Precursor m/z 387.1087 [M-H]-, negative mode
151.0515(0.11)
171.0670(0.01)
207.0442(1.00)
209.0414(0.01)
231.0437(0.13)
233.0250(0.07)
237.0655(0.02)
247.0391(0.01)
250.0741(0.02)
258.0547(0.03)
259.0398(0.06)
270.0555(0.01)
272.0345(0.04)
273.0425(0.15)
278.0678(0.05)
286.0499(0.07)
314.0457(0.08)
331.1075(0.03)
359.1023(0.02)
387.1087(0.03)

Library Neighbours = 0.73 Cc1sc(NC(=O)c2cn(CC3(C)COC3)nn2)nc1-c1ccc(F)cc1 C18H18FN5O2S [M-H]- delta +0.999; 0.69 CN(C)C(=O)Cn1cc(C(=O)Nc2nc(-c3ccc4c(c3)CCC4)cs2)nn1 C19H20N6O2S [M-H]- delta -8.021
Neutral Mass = 388.1163
Formula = C16H17ClN8O2
Fragments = 286.0499 C13H9ClN5O-, 233.0250 C10H6ClN4O-, 207.0442 C9H8ClN4-
Smiles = Cc1nc(-c2ccc(NC(=O)c3cn(CC(=O)N(C)C)nn3)cc2Cl)n[nH]1
Instrument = Bruker timsTOF Pro 2
Collision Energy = 20 eV
Ccs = 203.4
